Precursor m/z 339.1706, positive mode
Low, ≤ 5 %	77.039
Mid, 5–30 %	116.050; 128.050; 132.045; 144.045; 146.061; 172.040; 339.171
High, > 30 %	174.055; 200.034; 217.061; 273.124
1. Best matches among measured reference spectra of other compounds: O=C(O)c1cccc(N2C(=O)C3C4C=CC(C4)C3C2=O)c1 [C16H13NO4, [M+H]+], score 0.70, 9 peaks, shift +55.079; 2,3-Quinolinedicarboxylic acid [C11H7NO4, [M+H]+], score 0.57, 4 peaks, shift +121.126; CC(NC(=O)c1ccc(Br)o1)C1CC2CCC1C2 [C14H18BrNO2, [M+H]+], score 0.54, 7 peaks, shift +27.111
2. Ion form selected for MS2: [M+H-H2O]+
3. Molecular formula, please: C20H24N2O4
4. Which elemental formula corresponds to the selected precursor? C20H23N2O3+
5. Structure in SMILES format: CCC(C)NC(=O)c1ccc(NC(=O)C2C3C=CC(C3)C2C(=O)O)cc1
6. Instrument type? Bruker timsTOF Pro 2
7. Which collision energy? stepped 20/40/60 eV
8. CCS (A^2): 189.5
